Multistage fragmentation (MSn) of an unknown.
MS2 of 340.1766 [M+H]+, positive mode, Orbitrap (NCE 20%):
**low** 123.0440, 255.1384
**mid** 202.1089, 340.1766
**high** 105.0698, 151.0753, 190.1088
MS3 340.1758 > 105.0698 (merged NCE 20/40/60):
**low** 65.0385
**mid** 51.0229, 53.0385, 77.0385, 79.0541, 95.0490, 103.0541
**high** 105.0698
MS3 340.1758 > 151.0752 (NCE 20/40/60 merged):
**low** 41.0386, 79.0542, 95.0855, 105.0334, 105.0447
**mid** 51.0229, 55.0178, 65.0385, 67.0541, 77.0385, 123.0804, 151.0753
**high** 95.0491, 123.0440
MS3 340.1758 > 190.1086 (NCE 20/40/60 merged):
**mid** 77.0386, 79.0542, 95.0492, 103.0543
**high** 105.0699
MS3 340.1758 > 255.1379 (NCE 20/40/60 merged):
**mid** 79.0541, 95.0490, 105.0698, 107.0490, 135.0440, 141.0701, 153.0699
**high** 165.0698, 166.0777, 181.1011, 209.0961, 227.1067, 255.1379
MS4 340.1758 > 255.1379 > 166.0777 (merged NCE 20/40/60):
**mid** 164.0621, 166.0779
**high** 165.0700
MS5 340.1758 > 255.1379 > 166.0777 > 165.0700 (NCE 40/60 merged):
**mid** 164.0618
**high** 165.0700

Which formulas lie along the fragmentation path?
C18H22N5O2+ -(C10H13N5O2)-> C8H9+
C18H22N5O2+ -(C9H11N5)-> C9H11O2+
C18H22N5O2+ -(C9H10O2)-> C9H12N5+
C18H22N5O2+ -(CH3N5)-> C17H19O2+ -(C4H9O2)-> C13H10+ -(H)-> C13H9+
{"formula": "C18H21N5O2", "smiles": "c1(CNc2nn[nH]n2)cccc(OCC)c1OCc1ccc(C)cc1"}
